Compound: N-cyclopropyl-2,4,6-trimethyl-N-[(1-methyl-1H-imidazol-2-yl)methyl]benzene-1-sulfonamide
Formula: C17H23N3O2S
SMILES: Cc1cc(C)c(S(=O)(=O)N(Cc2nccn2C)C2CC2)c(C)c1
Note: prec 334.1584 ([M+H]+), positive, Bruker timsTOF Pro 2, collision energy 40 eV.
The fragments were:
over 30%: [95.0612 [C5H7N2+]]
5 to 30%: [122.0719 [C6H8N3+]	136.0874 [C7H10N3+]]
up to 5%: [119.0859 [C9H11+]	109.0766]
Ion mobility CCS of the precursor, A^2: 175.4
